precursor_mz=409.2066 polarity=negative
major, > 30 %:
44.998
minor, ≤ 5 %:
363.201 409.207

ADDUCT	[M+HCOO]-
FORMULA	C16H27F3N4O2
RDBE	4
SMILES	CC(=O)N1CCC(CNC(=O)N2CCCN(CC(F)(F)F)CC2)CC1
INSTRUMENT	Orbitrap ID-X
COLLISION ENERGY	NCE 15
